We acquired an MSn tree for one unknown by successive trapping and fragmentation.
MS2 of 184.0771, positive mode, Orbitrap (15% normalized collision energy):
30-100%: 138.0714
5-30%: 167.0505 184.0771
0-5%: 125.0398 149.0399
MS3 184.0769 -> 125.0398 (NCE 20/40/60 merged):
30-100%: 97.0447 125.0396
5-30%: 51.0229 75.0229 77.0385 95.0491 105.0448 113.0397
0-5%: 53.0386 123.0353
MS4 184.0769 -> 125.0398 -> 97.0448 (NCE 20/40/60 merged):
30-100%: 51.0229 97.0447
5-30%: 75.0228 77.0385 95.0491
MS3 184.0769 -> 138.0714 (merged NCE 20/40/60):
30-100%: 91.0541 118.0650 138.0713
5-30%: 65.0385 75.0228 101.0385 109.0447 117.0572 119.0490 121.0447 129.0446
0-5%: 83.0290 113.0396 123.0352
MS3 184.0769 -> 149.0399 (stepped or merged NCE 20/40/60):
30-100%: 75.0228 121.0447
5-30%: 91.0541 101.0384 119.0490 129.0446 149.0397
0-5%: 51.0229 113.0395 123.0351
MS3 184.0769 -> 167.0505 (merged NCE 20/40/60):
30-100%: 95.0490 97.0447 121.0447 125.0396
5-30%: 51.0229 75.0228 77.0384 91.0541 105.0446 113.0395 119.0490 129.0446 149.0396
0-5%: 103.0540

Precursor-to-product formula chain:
C9H11FNO2+ -(C2H5NO)-> C7H6FO+ -(CO)-> C6H6F+
C9H11FNO2+ -(CH2O2)-> C8H9FN+
C9H11FNO2+ -(H5NO)-> C9H6FO+
C9H11FNO2+ -(H3N)-> C9H8FO2+
Precursor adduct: [M+H]+
Anyone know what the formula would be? C9H10FNO2
2D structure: C(=O)(O)C(N)Cc1ccc(F)cc1
Name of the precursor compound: p-FLUOROPHENYLALANINE
